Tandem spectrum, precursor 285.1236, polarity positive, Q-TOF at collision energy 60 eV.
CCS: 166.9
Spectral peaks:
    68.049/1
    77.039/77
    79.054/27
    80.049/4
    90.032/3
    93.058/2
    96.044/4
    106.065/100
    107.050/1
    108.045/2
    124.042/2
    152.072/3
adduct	[M+H]+
formula	C16H16N2O3
groups	amide, aniline nitrogen, benzene ring
smiles	O=C(CNc1ccccc1)Nc1cccc2c1OCCO2
